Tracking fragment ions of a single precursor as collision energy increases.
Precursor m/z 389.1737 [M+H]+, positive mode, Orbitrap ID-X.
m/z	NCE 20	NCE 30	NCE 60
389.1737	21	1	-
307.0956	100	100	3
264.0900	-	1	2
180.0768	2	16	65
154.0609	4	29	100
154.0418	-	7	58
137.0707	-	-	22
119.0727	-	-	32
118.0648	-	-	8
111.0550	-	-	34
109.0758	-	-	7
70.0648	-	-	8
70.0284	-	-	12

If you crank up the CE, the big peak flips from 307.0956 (C14H16ClN4O2+) to 154.0609 (C6H8N3O2+).
Question: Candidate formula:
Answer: C20H25ClN4O2
Question: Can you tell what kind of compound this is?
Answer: Piperazines
Question: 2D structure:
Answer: O=c1cc(N2CCN(c3cccc(Cl)c3)CC2)[nH]c(=O)n1C1CCCCC1
